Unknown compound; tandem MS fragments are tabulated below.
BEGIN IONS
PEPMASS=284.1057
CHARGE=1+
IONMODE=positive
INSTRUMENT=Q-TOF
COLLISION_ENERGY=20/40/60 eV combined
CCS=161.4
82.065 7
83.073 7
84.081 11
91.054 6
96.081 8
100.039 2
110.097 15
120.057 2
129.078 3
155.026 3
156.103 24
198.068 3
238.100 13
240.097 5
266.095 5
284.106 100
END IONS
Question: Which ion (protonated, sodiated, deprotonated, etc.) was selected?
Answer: [M+H]+
Question: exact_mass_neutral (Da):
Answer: 283.0975
Question: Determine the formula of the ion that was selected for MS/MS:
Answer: C14H19ClNO3+
Question: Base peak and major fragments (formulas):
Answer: 238.100 C13H17ClNO+; 156.103 C8H14NO2+; 110.097 C7H12N+
Question: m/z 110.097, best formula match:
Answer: C7H12N+
Question: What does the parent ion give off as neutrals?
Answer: CH2O2 (formic acid (or H2O + CO)) to 238.100
Question: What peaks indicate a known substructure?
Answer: 84.081 = tetrahydropyridinium (piperidine type)
Question: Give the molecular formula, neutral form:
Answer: C14H18ClNO3
Question: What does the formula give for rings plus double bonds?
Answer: 6
Question: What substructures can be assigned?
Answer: carboxylic acid; tertiary amine; benzene ring; piperidine; aryl chloride
Question: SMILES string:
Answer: O=C(O)C1CCCN(CCOc2ccccc2Cl)C1
Question: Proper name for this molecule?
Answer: 1-[2-(2-chlorophenoxy)ethyl]piperidine-3-carboxylic acid
